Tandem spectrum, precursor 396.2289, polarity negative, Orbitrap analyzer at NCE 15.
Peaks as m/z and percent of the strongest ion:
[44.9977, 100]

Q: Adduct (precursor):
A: [M+HCOO]-
Q: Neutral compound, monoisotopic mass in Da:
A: 351.2311
Q: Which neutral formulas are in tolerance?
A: C22H29N3O (-1.0 ppm), C17H29F4N3 (+2.7 ppm), C15H26FN9 (+3.4 ppm), C19H30FN3O2 (-4.3 ppm); 7 CHNOPSFCl formulas within 5 ppm
Q: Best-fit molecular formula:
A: C22H29N3O
Q: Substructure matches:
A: amide; benzene ring; pyridine; piperidine
Q: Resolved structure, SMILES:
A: Cc1cc(N2CCC(CNC(=O)CCCc3ccccc3)CC2)ccn1
